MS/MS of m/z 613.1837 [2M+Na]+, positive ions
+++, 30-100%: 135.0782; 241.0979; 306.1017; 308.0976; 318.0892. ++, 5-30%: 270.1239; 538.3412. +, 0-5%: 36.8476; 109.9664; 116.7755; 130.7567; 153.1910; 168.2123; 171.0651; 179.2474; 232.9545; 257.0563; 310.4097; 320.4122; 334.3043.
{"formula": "C15H18ClNO3", "precursor_ion": "C30H36Cl2N2NaO6+", "fragments": "135.0782 C7H12NaO+", "rdbe": "7", "smiles": "O=C(O)CCCC(=O)N1CCCC1c1cccc(Cl)c1", "name": "5-[2-(3-chlorophenyl)pyrrolidin-1-yl]-5-oxopentanoic acid", "instrument": "Bruker timsTOF Pro 2", "collision_energy": "40 eV", "ccs": "257.8"}
